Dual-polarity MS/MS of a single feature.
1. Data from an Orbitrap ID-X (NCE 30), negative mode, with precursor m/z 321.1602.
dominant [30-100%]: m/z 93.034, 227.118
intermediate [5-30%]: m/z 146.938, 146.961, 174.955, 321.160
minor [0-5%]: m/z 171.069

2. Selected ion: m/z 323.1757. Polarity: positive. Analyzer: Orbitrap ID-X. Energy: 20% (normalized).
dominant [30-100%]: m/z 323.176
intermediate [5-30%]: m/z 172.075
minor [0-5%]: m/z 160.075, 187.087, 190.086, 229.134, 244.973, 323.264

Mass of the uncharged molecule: 322.1675 from 321.1602 as [M-H]-; 322.1684 from 323.1757 as [M+H]+.
State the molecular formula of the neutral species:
C20H22N2O2
MS2 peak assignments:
from the [M-H]- precursor, 227.118 C14H15N2O-, 171.069 C11H9NO-, 93.034 C6H5O-
Elucidated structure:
Cc1ccc2[nH]c(CNCCCOc3ccccc3)cc(=O)c2c1
